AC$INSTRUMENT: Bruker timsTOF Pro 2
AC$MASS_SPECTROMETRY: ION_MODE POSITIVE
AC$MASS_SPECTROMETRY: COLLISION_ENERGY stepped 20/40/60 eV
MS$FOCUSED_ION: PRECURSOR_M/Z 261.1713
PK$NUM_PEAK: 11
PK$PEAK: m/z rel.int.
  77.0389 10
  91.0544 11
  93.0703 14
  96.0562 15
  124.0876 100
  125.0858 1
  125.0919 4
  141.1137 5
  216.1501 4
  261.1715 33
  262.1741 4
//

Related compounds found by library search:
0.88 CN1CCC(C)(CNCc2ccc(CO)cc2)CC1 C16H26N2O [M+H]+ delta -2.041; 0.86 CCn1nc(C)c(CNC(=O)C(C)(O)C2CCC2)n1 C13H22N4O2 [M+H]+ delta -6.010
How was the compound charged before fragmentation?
[M+H-NH3]+
Possible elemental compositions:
C14H23N5O (+1.1 ppm), C11H24FN5O2 (-3.0 ppm), C13H28ClN3O (-5.5 ppm); 6 CHNOPSFCl formulas within 10 ppm
Molecular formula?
C14H23N5O
Formula, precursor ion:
C14H21N4O+
Product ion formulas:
124.0876 C6H10N3+, 96.0562 C4H6N3+, 93.0703 C7H9+
Can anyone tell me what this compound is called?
6-amino-N-[(2-ethyl-5-methyl-2H-1,2,3-triazol-4-yl)methyl]bicyclo[3.2.0]heptane-3-carboxamide
Give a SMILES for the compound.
C(=O)(NCc1nn(CC)nc1C)C1CC2CC(N)C2C1
